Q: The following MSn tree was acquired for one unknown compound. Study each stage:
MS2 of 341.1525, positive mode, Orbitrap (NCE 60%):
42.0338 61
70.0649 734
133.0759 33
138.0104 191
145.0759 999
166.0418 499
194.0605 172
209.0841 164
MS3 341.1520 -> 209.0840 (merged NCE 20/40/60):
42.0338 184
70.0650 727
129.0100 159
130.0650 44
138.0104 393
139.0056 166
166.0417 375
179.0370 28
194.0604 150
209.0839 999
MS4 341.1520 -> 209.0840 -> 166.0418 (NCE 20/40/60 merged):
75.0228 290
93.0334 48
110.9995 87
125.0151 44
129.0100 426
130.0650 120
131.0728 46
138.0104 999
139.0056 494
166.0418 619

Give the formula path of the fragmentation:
C19H22ClN4+ -(C8H8N2)-> C11H14ClN2+ -(C2H5N)-> C9H9ClN+
adduct	[M+H]+
formula	C19H21ClN4
smiles	Cn1c(CN2CCN(c3cccc(Cl)c3)CC2)nc2ccccc21
